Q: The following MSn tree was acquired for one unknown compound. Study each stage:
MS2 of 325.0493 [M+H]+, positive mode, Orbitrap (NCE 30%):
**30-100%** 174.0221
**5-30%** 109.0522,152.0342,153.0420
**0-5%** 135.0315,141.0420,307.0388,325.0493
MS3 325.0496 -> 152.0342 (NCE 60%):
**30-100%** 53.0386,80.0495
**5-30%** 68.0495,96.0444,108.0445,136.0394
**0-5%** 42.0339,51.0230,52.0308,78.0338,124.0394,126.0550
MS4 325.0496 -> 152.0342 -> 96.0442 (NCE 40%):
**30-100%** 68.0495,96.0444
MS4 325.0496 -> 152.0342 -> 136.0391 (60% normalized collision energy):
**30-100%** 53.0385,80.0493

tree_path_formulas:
C13H13N2O6S+ -(C6H7NO3S)-> C7H6NO3+ -(C2O2)-> C5H6NO+
C13H13N2O6S+ -(C6H7NO3S)-> C7H6NO3+ -(O)-> C7H6NO2+
What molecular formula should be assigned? C13H12N2O6S
SMILES: COc1cncc(S(=O)(=O)Nc2ccc(C(=O)O)cc2O)c1
